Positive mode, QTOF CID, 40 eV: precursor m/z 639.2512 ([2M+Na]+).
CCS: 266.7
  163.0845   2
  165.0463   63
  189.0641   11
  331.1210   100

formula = C14H20N4O2S
rdbe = 7
smiles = CCC(NC(=O)Nc1cc(C(C)(C)C)on1)c1nccs1
name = 3-(5-tert-butyl-1,2-oxazol-3-yl)-1-[1-(1,3-thiazol-2-yl)propyl]urea
